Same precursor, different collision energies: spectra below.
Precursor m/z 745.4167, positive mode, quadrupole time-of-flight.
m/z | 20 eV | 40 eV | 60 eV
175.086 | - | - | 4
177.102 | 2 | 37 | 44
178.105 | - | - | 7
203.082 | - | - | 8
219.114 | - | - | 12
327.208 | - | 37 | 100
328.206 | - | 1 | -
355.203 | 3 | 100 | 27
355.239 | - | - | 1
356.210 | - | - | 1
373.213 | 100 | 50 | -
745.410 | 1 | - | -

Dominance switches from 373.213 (C21H29N2O4+) to 327.208 (C20H27N2O2+) across the collision energy range.
Q: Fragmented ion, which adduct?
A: [2M+H]+
Q: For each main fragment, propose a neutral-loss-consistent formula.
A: 373.213 C21H29N2O4+, 355.203 C21H27N2O3+, 327.208 C20H27N2O2+, 219.114 C12H15N2O2+, 177.102 C10H13N2O+
Q: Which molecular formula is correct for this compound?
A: C21H28N2O4
Q: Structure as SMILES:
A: C1CCCCC1C(C)(CC(=O)O)C(=O)Nc1ccc(N2CCCC2=O)cc1
